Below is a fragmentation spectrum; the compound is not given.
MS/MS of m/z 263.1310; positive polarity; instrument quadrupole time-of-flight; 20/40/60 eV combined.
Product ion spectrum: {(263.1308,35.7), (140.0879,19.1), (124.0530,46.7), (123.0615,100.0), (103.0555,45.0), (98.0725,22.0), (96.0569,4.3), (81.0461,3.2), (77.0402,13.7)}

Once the [M+H]+ adduct is accounted for, M = 263.1310 - 1.0073 = 262.1237 Da.
Considering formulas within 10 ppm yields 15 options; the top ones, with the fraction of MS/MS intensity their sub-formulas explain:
C10H16F2N4O2 -1.6 ppm, 82%
C13H15FN4O +2.8 ppm, 100%
C8H18N6O2S +9.6 ppm, 82%
On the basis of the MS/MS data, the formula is C13H15FN4O (+2.8 ppm; 8 rings and double bonds).
With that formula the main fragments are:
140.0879 C8H11FN+, loss of C5H5N3O
124.0530 C5H6N3O+, loss of C8H10FN
123.0615 C8H8F+, loss of C5H8N4O
98.0725 C4H8N3+, loss of C9H8FNO
Output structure Cc1cc(NC(=O)NCCc2ccc(F)cc2)[nH]n1, formula C13H15FN4O.
